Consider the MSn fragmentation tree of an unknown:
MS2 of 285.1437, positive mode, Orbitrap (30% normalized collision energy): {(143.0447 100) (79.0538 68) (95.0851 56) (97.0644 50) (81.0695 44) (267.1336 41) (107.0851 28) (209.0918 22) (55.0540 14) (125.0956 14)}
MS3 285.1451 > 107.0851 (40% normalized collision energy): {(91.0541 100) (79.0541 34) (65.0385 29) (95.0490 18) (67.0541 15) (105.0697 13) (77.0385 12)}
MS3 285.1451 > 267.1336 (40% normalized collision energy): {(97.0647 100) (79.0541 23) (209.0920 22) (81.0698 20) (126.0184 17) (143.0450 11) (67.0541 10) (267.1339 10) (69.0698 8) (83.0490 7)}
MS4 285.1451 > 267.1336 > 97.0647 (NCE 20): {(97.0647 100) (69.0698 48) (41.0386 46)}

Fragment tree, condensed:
C13H21N2O5+ -(C5H10N2O5)-> C8H11+
C13H21N2O5+ -(H2O)-> C13H19N2O4+ -(C7H10N2O3)-> C6H9O+
{"adduct": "[M+H]+", "formula": "C13H20N2O5", "smiles": "COc1cc(C(=O)NC(CCO)C2CCOCC2)on1"}
